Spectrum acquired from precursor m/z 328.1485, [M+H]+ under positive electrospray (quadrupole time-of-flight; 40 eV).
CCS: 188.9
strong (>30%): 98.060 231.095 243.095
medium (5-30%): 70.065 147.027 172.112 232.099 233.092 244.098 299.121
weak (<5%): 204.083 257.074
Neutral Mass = 327.1405
Precursor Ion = C18H22N3OS+
Fragments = 299.121 C17H19N2OS+; 257.074 C14H13N2OS+; 243.095 C14H15N2S+; 231.095 C13H15N2S+; 98.060 C5H8NO+; 70.065 C4H8N+
Diagnostic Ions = 70.065 = pyrrolinium (proline/pyrrolidine immonium)
Formula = C18H21N3OS
Rdbe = 10
Groups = amide, secondary amine, benzene ring, pyrrolidine, thiazole
Smiles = O=C(Nc1nc(-c2ccc3c(c2)CCCC3)cs1)C1CCNC1
